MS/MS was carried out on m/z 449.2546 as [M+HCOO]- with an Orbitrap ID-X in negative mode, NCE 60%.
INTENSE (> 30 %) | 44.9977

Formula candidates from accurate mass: C20H32F4N4 (+0.2 ppm), C24H36O5 (+0.3 ppm), C25H32N4O (-3.0 ppm); 21 CHNOPSFCl formulas within 5 ppm
What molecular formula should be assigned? C24H36O5
Any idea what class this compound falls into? Organoheterocyclic compounds > Lactones > Delta valerolactones
Where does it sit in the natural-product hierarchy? Polyketides / Cyclic polyketides
Structure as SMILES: CCC(C)C(=O)OC1CC(C)C=C2C=CC(C)C(CCC3CC(O)CC(=O)O3)C21
Proper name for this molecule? lovastatin
List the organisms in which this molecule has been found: Aspergillus terreus, Monascus ruber, Monascus purpureus, Monascus pilosus, among others
